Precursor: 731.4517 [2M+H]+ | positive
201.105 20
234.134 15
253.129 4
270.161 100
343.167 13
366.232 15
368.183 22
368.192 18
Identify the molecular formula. C21H27N5O
Note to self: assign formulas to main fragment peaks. 366.232 C21H28N5O+; 270.161 C16H20N3O+
Best-matching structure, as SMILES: Cc1n[nH]c(C)c1C1CCCN1C(=O)NCCc1c[nH]c2cccc(C)c12
Instrument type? Bruker timsTOF Pro 2
Energy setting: 40 eV
CCS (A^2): 259.4
